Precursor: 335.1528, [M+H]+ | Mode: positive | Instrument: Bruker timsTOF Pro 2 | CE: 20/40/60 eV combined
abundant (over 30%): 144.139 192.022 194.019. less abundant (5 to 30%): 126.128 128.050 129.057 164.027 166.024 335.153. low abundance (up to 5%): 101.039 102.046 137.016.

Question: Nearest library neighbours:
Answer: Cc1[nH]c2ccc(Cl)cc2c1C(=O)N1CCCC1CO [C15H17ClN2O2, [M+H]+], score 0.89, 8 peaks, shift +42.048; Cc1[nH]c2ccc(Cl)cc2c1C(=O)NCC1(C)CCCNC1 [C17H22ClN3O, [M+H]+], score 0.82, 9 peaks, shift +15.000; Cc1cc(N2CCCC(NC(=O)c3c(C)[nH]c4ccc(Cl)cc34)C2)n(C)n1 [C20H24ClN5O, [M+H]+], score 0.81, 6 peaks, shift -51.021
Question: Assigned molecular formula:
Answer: C18H23ClN2O2
Question: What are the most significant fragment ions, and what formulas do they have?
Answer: 192.022 C10H7ClNO+, 164.027 C9H7ClN+, 144.139 C8H18NO+, 129.057 C9H7N+, 128.050 C9H6N+, 126.128 C8H16N+
Question: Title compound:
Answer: [1-(5-chloro-2-methyl-1H-indole-3-carbonyl)-3-ethylpiperidin-3-yl]methanol
Question: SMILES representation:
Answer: CCC1(CO)CCCN(C(=O)c2c(C)[nH]c3ccc(Cl)cc23)C1
